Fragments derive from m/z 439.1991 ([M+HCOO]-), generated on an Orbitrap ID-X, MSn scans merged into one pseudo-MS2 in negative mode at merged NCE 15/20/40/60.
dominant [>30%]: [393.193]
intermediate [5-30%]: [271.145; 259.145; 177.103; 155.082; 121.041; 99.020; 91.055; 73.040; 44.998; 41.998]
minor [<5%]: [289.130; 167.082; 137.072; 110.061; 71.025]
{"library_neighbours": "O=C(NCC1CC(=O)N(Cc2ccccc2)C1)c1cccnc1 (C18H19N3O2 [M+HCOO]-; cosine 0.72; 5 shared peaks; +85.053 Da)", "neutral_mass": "394.2005", "formula": "C22H26N4O3", "fragments": "393.193 C22H25N4O3-; 271.145 C16H19N2O2-; 259.145 C15H19N2O2-; 177.103 C10H13N2O-; 155.082 C7H11N2O2-; 99.020 C3H3N2O2-; 73.040 C2H5N2O-; 41.998 CNO-", "rdbe": "12", "name": "N-(2-phenylethyl)-2-{[1-(pyridine-4-carbonyl)piperidin-3-yl]formamido}acetamide", "smiles": "O=C(CNC(=O)C1CCCN(C(=O)c2ccncc2)C1)NCCc1ccccc1"}
